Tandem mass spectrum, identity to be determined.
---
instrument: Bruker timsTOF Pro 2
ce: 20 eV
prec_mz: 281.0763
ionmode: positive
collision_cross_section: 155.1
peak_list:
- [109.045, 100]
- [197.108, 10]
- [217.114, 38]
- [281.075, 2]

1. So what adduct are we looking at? [M+H]+
2. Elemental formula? C13H13FN2O2S
3. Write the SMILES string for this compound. Cc1ccnc(NS(=O)(=O)Cc2ccc(F)cc2)c1
